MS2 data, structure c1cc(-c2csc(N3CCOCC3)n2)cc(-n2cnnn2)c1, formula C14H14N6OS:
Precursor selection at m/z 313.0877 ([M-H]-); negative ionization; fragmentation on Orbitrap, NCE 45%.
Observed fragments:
x:135.0314 int:4
x:163.0629 int:100
x:164.0708 int:6
x:285.0539 int:7
x:313.0854 int:16
